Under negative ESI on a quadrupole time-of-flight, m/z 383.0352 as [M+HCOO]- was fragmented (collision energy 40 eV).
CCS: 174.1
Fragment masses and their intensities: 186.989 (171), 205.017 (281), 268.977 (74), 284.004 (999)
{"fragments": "284.004 C9H9F3NO2S2-, 186.989 C7H7O2S2-", "formula": "C12H13F3N2O2S2", "smiles": "CSc1ccc(S(=O)(=O)N(CCC#N)CC(F)(F)F)cc1"}
